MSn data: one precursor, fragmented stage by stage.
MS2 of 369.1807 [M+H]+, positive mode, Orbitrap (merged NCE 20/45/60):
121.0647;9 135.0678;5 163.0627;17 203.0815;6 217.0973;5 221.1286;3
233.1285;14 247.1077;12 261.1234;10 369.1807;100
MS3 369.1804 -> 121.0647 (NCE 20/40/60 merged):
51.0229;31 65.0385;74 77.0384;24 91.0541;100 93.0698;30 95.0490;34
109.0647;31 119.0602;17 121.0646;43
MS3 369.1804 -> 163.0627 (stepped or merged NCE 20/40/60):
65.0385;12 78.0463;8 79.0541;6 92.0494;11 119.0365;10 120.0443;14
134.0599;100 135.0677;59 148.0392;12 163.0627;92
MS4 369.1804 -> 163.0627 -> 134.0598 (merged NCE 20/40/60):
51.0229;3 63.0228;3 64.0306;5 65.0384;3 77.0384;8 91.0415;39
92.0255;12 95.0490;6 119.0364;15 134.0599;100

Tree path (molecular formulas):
C21H25N2O4+ -(C13H16N2O3)-> C8H9O+
C21H25N2O4+ -(C12H16NO2)-> C9H9NO2+ -(CHO)-> C8H8NO+
Q: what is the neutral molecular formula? C21H24N2O4. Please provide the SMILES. COc1cc(NC(=O)COc2cccc(C)c2)ccc1N1CCCCC1=O.
